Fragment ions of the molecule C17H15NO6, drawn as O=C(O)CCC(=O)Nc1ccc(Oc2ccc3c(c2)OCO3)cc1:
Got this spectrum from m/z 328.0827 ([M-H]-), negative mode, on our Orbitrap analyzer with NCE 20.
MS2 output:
99.008; 945 [C4H3O3-] | 228.066; 115 [C13H10NO3-] | 284.093; 257 [C16H14NO4-] | 310.072; 181 [C17H12NO5-] | 328.082; 999 [C17H14NO6-]
